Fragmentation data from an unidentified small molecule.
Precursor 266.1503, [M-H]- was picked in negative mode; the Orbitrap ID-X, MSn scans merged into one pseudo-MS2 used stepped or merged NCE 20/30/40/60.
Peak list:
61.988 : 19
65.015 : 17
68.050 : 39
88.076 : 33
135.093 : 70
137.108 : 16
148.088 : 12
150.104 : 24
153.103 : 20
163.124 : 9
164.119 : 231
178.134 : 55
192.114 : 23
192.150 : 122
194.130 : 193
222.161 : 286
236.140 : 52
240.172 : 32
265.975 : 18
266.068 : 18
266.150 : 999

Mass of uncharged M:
267.1583
What's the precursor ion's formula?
C13H20N3O3-
What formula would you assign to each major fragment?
236.140 C12H18N3O2-, 222.161 C12H20N3O-, 194.130 C10H16N3O-, 192.150 C11H18N3-, 178.134 C10H16N3-, 164.119 C9H14N3-, 135.093 C8H11N2-, 68.050 C4H6N-
Deduce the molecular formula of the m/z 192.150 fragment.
C11H18N3-
Neutral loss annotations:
CH2O (formaldehyde) to 236.140, CO2 (carbon dioxide) to 222.161
Anyone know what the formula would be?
C13H21N3O3
double_bond_equivalents:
5
Present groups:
carboxylic acid; alcohol; pyrimidine
2D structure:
CCN(CCO)c1cc(C(C)(C)C)nc(C(=O)O)n1
